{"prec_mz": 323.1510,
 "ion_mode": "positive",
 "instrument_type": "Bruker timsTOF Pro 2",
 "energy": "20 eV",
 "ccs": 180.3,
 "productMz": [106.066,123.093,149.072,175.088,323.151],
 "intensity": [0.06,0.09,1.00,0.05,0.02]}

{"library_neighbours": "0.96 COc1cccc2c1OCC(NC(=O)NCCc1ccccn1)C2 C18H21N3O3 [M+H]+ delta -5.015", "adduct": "[M+H]+", "candidate_formulas": "C18H18N4O2 (+2.3 ppm), C16H23N2O3P (-2.8 ppm), C14H26O6S (-4.0 ppm); 39 CHNOPSFCl formulas within 10 ppm", "formula": "C18H18N4O2", "precursor_ion": "C18H19N4O2+", "fragments": "175.088 C10H11N2O+; 149.072 C8H9N2O+; 123.093 C7H11N2+; 106.066 C7H8N+", "groups": "urea, benzene ring, pyridine", "smiles": "O=C(NCCc1ccccn1)NCc1cc(-c2ccccc2)on1"}
